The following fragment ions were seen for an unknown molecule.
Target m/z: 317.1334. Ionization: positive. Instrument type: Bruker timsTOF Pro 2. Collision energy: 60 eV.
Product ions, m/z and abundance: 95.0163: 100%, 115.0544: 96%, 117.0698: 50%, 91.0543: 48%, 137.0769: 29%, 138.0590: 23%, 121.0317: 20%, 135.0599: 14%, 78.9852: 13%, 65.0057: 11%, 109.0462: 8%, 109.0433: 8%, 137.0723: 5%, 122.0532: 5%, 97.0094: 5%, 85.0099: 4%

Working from [M+H]+: M = 317.1334 - 1.0073 = 316.1261 Da.
Accurate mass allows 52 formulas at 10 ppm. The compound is C14H21FN2O3S (+1.4 ppm, 5 rings plus double bonds).
Going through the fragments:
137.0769 C9H10F+, loss of C5H12N2O3S
117.0698 C9H9+, loss of C5H13FN2O3S
115.0544 C9H7+, loss of C5H15FN2O3S
95.0163 C2H7O2S+, loss of C12H15FN2O
91.0543 C7H7+, loss of C7H15FN2O3S; benzyl/tropylium
Bond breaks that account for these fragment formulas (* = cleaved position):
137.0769 *CCc1ccc(F)cc1C
117.0698 *CCc1ccc(*)cc1C
115.0544 *CCc1ccc(*)cc1C
95.0163 *CS(C)(=O)=O
Confirmed: Cc1cc(F)ccc1CCNC(=O)NC(C)CS(C)(=O)=O (C14H21FN2O3S).
